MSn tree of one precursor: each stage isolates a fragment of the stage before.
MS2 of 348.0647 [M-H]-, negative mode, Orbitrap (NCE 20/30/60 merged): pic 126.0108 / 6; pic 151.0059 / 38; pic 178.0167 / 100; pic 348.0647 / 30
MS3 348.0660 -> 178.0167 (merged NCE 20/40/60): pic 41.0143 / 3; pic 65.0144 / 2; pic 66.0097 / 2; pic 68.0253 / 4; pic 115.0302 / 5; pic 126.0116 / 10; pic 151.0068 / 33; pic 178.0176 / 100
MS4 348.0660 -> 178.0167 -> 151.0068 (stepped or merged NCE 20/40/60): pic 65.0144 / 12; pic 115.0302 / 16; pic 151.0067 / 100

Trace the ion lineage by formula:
C18H11ClN5O- -(C10H6N2O)-> C8H5ClN3- -(CHN)-> C7H4ClN2-
Chemical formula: C18H12ClN5O. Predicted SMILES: O=C(Nc1cccc2ncccc12)c1ncn(-c2ccc(Cl)cc2)n1.
